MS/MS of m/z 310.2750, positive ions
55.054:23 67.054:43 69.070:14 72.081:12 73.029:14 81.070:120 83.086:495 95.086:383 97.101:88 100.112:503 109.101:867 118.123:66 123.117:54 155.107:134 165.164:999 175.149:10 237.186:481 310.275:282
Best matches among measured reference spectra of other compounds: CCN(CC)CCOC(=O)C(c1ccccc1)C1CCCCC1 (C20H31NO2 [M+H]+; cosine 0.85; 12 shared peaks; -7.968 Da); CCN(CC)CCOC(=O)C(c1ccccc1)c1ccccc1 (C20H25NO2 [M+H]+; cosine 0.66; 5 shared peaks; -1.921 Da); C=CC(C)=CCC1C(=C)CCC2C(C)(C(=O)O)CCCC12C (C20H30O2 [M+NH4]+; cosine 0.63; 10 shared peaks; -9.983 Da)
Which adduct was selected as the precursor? [M+H]+
What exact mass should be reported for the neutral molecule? 309.2668
Candidate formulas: C19H35NO2 (+3.1 ppm)
Write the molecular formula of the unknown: C19H35NO2
Determine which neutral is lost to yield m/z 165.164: C7H15NO2
Connectivity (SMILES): C1CCCC(C2(C(=O)OCCN(CC)CC)CCCCC2)C1
Can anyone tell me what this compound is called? dicyclomine
MS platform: Orbitrap ID-X
Energy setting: NCE 30%
